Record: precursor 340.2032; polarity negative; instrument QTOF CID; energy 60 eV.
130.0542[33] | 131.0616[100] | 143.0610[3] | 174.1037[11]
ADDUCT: [M-H]-
FORMULA: C20H27N3O2
FRAGMENTS: 174.1037 C10H12N3-, 131.0616 C8H7N2-, 130.0542 C8H6N2-
NAME: N-[2-(1H-1,3-benzodiazol-2-yl)ethyl]-N-methyl-6-oxaspiro[4.5]decane-9-carboxamide
SMILES: CN(CCc1nc2ccccc2[nH]1)C(=O)C1CCOC2(CCCC2)C1
